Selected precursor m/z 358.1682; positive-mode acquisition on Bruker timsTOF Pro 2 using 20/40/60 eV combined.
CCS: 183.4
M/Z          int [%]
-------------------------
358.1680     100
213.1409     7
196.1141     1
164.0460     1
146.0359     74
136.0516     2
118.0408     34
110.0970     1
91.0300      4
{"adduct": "[M+H]+", "neutral_mass": "357.1601", "formula": "C18H20FN5O2", "fragments": "213.1409 C11H18FN2O+", "groups": "amide; pyridine; piperidine; piperazine; imidazole", "smiles": "O=C(c1cncc2nc[nH]c12)N1C2CCCC1CN(C(=O)C1(F)CC1)C2"}
